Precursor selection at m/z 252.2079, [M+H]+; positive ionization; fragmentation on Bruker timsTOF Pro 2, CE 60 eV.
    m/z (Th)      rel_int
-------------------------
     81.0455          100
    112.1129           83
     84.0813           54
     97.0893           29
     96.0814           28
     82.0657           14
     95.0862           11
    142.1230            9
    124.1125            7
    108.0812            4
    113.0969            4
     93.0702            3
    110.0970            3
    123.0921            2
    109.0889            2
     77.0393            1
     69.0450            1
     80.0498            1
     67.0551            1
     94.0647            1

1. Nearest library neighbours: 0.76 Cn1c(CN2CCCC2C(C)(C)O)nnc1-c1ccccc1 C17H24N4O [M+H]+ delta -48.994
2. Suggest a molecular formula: C14H25N3O
3. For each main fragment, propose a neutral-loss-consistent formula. 112.1129 C7H14N+; 84.0813 C5H10N+; 81.0455 C4H5N2+
4. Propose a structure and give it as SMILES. CC(C)n1ccnc1CN1CCCC1C(C)(C)O
